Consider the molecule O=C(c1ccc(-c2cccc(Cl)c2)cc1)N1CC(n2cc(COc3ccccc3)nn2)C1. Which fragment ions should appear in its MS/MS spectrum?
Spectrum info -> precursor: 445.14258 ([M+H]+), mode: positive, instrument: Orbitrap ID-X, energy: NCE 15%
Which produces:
picco 131.04883: 8
picco 215.02570: 100
picco 323.09459: 8
picco 417.13678: 3
picco 445.14235: 14
